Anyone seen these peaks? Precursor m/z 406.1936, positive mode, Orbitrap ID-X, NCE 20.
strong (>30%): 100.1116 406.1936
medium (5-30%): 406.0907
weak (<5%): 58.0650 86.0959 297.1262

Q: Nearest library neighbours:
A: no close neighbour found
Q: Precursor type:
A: [M+H]+
Q: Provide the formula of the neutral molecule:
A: C26H28ClNO
Q: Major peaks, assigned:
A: 100.1116 C6H14N+
Q: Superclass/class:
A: Phenylpropanoids and polyketides / Stilbenes
Q: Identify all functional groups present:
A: tertiary amine, benzene ring
Q: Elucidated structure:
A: CCN(CC)CCOc1ccc(C(=C(Cl)c2ccccc2)c2ccccc2)cc1
Q: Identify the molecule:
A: Enclomiphene
